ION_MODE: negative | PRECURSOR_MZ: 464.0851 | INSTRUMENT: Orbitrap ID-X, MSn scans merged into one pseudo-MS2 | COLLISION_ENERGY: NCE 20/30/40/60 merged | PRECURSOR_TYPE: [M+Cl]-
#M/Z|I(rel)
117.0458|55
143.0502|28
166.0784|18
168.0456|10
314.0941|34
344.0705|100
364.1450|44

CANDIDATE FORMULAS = C21H20FN3O4S (-0.4 ppm), C15H20ClN7O6 (-1.5 ppm), C17H23ClF3NO6 (-2.1 ppm), C17H27F3NO2PS2 (-3.7 ppm), C18H27ClF3NOS2 (-4.1 ppm); 115 CHNOPSFCl formulas within 5 ppm
FORMULA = C21H20FN3O4S
FRAGMENTS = 364.1450 C21H19FN3O2-, 143.0502 C10H7O-, 117.0458 C7H5N2-
SMILES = CCOc1ccc2ccccc2c1C(=O)Nc1cc2c(cc1F)N(C)S(=O)(=O)N2C
